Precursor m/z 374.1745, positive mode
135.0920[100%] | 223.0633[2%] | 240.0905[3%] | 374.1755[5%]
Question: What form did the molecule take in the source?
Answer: [M+H]+
Question: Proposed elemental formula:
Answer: C19H24ClN5O
Question: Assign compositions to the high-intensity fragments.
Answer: 240.0905 C11H15ClN3O+, 135.0920 C8H11N2+
Question: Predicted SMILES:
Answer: Cn1cc2c(n1)CCCC2NC(=O)C1CCN(c2ccc(Cl)cn2)CC1
Question: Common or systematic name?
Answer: 1-(5-chloropyridin-2-yl)-N-(2-methyl-4,5,6,7-tetrahydro-2H-indazol-4-yl)piperidine-4-carboxamide
Question: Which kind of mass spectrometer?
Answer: Bruker timsTOF Pro 2
Question: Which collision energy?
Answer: 20 eV
Question: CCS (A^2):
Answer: 196.2
